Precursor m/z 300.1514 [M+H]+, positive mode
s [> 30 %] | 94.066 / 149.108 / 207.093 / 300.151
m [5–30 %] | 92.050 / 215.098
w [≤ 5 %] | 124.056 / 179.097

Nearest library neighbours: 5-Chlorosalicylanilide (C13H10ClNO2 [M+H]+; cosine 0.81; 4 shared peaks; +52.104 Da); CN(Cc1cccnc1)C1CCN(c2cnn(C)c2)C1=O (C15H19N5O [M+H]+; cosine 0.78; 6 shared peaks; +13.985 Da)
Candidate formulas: C17H18FN3O (+2.5 ppm), C9H22FN5O3S (+4.6 ppm), C12H27ClNO3P (+8.1 ppm); 25 CHNOPSFCl formulas within 10 ppm
Which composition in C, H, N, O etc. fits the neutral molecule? C17H18FN3O
Write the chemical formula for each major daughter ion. 207.093 C11H12FN2O+; 149.108 C9H13N2+; 94.066 C6H8N+
SMILES: CN(Cc1cccnc1)C1CCN(c2ccccc2F)C1=O
Instrument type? Bruker timsTOF Pro 2
Which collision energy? 20 eV
Collision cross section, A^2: 168.6
